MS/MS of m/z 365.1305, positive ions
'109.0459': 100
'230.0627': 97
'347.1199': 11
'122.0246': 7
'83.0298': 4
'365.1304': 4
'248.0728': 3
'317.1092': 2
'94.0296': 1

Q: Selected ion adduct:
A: [M+H]+
Q: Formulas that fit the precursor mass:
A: C21H17FN2O3 (+2.5 ppm), C13H21F5N2O2S (-3.2 ppm), C17H16N8S (+3.7 ppm), C11H23F2N2O7P (+5.8 ppm); 114 CHNOPSFCl formulas within 10 ppm
Q: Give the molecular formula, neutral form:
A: C21H17FN2O3
Q: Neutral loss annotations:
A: H2O (water) to 347.1199
Q: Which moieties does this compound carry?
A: amide; benzene ring; pyridine; aryl fluoride
Q: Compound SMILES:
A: O=C(Nc1ccc2c(c1)COC2)c1cccnc1OCc1ccccc1F
Q: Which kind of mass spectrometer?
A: Bruker timsTOF Pro 2
Q: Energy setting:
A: 20/40/60 eV combined
Q: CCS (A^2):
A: 185.7
